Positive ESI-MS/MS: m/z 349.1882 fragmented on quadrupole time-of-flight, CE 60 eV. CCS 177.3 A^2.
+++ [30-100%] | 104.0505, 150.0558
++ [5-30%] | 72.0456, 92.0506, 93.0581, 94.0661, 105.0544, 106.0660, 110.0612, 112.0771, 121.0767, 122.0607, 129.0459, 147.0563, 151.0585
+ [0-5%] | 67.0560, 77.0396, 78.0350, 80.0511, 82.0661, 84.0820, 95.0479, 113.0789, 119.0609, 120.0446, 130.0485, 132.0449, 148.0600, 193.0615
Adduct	[M+H]+
Formula	C17H24N4O4
Smiles	CN(C)C(=O)N1CCC(C(=O)NC(Cc2ccncc2)C(=O)O)CC1
Name	2-{[1-(dimethylcarbamoyl)piperidin-4-yl]formamido}-3-(pyridin-4-yl)propanoic acid
